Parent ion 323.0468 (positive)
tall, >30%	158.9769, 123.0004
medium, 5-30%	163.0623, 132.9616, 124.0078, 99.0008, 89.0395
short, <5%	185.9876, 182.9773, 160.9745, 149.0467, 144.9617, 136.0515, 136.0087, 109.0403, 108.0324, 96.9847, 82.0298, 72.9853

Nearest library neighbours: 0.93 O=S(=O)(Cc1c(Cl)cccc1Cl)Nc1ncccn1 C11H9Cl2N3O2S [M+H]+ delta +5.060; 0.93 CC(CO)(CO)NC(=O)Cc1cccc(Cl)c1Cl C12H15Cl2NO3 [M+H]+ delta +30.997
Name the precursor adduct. [M+H]+
Which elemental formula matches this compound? C14H12Cl2N4O
Name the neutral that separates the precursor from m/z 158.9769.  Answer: C7H8N4O
SMILES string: Cc1noc2ncnc(N(C)Cc3cccc(Cl)c3Cl)c12
Identity: N-[(2,3-dichlorophenyl)methyl]-N,3-dimethyl-[1,2]oxazolo[5,4-d]pyrimidin-4-amine
Instrument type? Bruker timsTOF Pro 2
Collision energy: 60 eV
CCS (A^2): 168.2
